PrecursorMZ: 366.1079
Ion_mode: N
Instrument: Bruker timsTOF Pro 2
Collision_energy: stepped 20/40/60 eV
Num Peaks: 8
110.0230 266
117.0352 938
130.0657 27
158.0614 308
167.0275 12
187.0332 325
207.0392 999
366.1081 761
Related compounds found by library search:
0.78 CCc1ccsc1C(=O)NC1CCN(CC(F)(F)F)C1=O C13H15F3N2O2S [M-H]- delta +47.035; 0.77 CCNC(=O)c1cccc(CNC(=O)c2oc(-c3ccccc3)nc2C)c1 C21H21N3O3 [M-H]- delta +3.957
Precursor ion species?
[M-H]-
Which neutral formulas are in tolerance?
C17H16F3N3O3 (+2.2 ppm), C18H23FNO2PS (-5.3 ppm), C23H14FN3O (+8.4 ppm); 105 CHNOPSFCl formulas within 10 ppm
Which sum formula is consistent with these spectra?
C17H16F3N3O3
Write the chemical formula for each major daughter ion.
207.0392 C7H6F3N2O2-; 158.0614 C10H8NO-; 110.0230 C3H3F3N-
Functional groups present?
amide; lactam; benzene ring; trifluoromethyl
Deduced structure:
c1cccc(-c2nc(C)c(C(=O)NC3CCN(CC(F)(F)F)C3=O)o2)c1
